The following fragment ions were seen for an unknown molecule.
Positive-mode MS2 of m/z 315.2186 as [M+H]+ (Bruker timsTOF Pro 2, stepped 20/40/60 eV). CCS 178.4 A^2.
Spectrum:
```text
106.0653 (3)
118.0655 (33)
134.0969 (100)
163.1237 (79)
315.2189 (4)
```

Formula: C18H26N4O
Smiles: CCc1cccnc1C(C)NCC1CCOC1c1cnn(C)c1
